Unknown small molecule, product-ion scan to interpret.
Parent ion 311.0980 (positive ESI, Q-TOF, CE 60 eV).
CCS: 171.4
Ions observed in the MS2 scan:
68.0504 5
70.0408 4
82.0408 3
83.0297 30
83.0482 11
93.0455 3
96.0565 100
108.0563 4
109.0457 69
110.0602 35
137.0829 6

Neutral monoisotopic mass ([M+H]+): 311.0980 - 1.0073 = 310.0907 Da
Candidates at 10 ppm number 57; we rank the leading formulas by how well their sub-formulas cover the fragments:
C11H9F3N8 +1.6 ppm, 100%
C8H10F4N8O -2.1 ppm, 100%
C13H15FN4O2S +2.4 ppm, 100%
C18H12F2N2O -3.4 ppm, 100%
Coverage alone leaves C13H15FN4O2S and C11H9F3N8 tied. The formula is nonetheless C13H15FN4O2S (+2.4 ppm, RDBE 8).
Major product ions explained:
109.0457 C7H6F+, loss of C6H10N4O2S; fluorobenzyl
70.0408 C2H4N3+, loss of C11H12FNO2S
68.0504 C4H6N+, loss of C9H10FN3O2S
Suggested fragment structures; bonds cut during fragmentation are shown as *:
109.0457 *c1cc(C)cc(F)c1
70.0408 *c1nnc[nH]1
68.0504 *C1CCN(*)C1
Hence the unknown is Fc1cc(C)cc(S(=O)(=O)N2CCC(c3nnc[nH]3)C2)c1, corresponding to C13H15FN4O2S.
